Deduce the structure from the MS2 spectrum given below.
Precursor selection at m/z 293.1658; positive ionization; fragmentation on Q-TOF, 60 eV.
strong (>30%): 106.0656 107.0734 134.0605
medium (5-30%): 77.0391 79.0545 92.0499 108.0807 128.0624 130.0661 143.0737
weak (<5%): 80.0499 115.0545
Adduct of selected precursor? [M+H]+. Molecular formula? C19H20N2O. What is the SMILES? Cc1ccc(CC(=O)N2Cc3ccccc3C3(CC3)C2)cn1. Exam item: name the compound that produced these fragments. 1-{2',3'-dihydro-1'H-spiro[cyclopropane-1,4'-isoquinolin]-2'-yl}-2-(6-methylpyridin-3-yl)ethan-1-one.
